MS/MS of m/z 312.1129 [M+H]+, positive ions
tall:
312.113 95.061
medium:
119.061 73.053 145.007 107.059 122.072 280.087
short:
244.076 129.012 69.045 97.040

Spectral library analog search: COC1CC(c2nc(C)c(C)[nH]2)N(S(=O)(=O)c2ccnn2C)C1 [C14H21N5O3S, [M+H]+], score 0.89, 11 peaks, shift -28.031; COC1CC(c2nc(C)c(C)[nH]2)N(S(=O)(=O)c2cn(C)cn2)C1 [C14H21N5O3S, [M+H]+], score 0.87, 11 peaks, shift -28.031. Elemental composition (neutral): C12H17N5O3S. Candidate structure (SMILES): COC1CC(c2ncc[nH]2)N(S(=O)(=O)c2ccnn2C)C1. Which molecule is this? 5-{[(4R)-2-(1H-imidazol-2-yl)-4-methoxypyrrolidin-1-yl]sulfonyl}-1-methyl-1H-pyrazole. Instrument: Bruker timsTOF Pro 2. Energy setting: 20/40/60 eV combined. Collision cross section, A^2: 164.6.
